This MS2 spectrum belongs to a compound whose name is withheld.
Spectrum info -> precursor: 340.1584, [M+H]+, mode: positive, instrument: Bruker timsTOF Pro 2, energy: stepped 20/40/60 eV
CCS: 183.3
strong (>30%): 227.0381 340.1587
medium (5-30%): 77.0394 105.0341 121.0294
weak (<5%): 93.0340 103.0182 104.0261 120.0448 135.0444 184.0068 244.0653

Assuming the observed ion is [M+H]+, M is 340.1584 - 1.0073 = 339.1511 Da.
Mass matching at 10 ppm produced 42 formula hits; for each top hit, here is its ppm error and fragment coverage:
C16H23FN3O2P -0.2 ppm, 100%
C15H19F2N5O2 +1.3 ppm, 100%
C17H25NO4S +2.0 ppm, 100%
Coverage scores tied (C17H25NO4S, C15H19F2N5O2); formula set to C17H25NO4S (+2.0 ppm, RDBE 6).
Explaining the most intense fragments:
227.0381 C10H11O4S+, loss of C7H15N
105.0341 C7H5O+, loss of C10H21NO3S; benzoyl
77.0394 C6H5+, loss of C11H21NO4S; phenyl
Substructure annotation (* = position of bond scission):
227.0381 *C(=O)c1ccc(S(=O)(=O)CCOC)cc1
105.0341 *C(=O)c1ccc(*)cc1
77.0394 *c1ccc(*)cc1
Confirmed: CC(C)C1CCCN1C(=O)c1ccc(S(=O)(=O)CCOC)cc1 (C17H25NO4S).
